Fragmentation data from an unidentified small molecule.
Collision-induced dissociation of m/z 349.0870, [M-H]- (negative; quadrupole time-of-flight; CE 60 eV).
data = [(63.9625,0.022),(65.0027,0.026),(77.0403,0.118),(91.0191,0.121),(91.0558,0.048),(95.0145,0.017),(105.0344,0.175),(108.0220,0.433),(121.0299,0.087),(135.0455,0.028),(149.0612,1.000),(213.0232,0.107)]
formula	C16H18N2O5S
smiles	Cc1noc(C2CC2)c1NS(=O)(=O)c1ccc2c(c1)OCCCO2
